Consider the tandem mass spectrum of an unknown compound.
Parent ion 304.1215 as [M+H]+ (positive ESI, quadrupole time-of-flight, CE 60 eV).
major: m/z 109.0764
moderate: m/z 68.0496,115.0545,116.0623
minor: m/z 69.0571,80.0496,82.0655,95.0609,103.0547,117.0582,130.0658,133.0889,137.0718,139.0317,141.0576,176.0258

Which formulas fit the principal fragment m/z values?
117.0582 C8H7N+; 116.0623 C9H8+; 115.0545 C9H7+; 109.0764 C6H9N2+; 103.0547 C8H7+; 69.0571 C4H7N+; 68.0496 C4H6N+
Elemental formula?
C16H18ClN3O
How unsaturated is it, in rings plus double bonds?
9
What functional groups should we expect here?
amide, benzene ring, pyrazole, aryl chloride
What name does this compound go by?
1-(6-chloro-1,2,3,4-tetrahydroisoquinolin-2-yl)-2-(3,5-dimethyl-1H-pyrazol-4-yl)ethan-1-one
Structure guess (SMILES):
Cc1n[nH]c(C)c1CC(=O)N1CCc2cc(Cl)ccc2C1
